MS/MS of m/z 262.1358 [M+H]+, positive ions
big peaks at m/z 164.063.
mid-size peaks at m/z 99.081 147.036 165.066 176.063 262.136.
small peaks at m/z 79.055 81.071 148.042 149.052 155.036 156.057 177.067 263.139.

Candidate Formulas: C14H16FN3O (+3.0 ppm), C14H19N3S (-5.5 ppm), C9H16F5N3 (+8.0 ppm), C7H13F2N9 (+8.9 ppm), C9H19N5O2S (+9.9 ppm); 13 CHNOPSFCl formulas within 10 ppm
Formula: C14H16FN3O
Rdbe: 8
Smiles: Fc1cccc2c(NCC3CCOCC3)ncnc12
Instrument: Bruker timsTOF Pro 2
Collision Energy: 40 eV
